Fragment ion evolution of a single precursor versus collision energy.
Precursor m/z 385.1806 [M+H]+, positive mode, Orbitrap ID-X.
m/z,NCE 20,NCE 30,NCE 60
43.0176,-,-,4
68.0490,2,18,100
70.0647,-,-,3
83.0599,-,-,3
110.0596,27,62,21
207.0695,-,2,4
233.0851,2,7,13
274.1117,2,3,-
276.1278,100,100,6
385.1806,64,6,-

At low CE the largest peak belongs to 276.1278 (C13H18N5S+); by high CE, 68.0490 (C4H6N+) is largest.
Peak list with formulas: 276.1278 C13H18N5S+; 233.0851 C11H13N4S+; 110.0596 C6H8NO+; 68.0490 C4H6N+. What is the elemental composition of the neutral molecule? C19H24N6OS. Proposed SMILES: Cc1nc(C)c(-c2ccc(N3CCN(Cc4c(C)noc4C)CC3)nn2)s1.
